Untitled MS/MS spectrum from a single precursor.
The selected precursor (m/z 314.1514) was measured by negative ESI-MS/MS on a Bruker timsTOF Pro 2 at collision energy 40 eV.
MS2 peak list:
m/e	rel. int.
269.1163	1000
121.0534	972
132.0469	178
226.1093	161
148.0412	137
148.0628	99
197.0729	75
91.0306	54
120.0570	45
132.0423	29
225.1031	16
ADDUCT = [M-H]-
FORMULA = C17H21N3O3
SMILES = Cc1cc(NC(=O)c2[nH]nc3c2CCCC3)ccc1OCCO
